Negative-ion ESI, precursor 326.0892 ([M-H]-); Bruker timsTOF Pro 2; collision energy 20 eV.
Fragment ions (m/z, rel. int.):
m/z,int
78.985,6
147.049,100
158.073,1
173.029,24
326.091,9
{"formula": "C15H21NO3S2", "smiles": "CSCc1cccc(NC(=O)CS(=O)(=O)C2CCCC2)c1"}
